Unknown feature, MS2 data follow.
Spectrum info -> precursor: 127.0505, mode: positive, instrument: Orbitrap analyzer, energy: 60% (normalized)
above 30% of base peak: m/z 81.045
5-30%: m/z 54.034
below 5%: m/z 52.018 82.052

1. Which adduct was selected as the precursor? [M+H]+
2. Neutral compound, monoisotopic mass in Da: 126.0429
3. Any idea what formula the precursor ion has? C5H7N2O2+
4. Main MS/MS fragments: 81.045 C4H5N2+
5. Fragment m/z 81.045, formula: C4H5N2+
6. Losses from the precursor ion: CH2O2 (formic acid (or H2O + CO)) to 81.045
7. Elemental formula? C5H6N2O2
8. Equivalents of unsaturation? 4
9. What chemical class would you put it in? Organoheterocyclic compounds > Azoles > Imidazoles
10. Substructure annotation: carboxylic acid; imidazole
11. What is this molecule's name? Imidazoleacetic acid
12. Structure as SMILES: C(C(=O)O)c1cnc[nH]1
13. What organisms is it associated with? Homo sapiens
